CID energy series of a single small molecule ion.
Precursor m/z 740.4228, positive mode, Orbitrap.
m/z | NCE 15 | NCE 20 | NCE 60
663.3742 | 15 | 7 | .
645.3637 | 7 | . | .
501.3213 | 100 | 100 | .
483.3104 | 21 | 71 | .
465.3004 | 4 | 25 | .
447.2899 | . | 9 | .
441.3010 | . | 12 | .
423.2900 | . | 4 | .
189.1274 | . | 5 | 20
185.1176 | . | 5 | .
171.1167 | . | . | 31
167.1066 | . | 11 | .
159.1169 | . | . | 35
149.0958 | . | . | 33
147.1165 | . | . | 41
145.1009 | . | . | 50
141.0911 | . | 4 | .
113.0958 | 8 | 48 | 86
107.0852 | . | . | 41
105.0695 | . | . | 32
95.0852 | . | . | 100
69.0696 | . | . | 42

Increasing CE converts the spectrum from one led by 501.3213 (C30H45O6+) to one led by 95.0852 (C7H11+).
adduct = [M+NH4]+
fragments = 663.3742 C36H55O11+; 501.3213 C30H45O6+; 483.3104 C30H43O5+; 465.3004 C30H41O4+; 441.3010 C28H41O4+; 189.1274 C13H17O+; 171.1167 C13H15+; 167.1066 C10H15O2+
formula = C38H58O13
class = Steroidal glycosides
name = Arvenin II
smiles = OCC1OC(OC2CC3C(=CCC4C3(C)C(=O)CC3(C)C(C(C)(O)C(=O)CCC(C)(C)OC(C)=O)C(O)CC43C)C(C)(C)C2=O)C(O)C(O)C1O
